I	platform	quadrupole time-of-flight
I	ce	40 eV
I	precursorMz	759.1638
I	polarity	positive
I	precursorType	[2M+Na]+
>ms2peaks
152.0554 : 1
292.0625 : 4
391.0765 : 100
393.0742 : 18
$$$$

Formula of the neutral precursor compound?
C16H20N2O4S2
